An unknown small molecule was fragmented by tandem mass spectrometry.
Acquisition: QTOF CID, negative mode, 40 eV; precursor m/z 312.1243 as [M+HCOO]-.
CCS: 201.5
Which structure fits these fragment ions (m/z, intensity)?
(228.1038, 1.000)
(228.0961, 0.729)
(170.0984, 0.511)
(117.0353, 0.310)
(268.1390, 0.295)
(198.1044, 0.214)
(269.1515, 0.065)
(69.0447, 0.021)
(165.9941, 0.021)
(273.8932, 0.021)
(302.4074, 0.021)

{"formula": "C14H18FNO3", "smiles": "O=C(O)C1CCCN(CCOc2ccc(F)cc2)C1"}
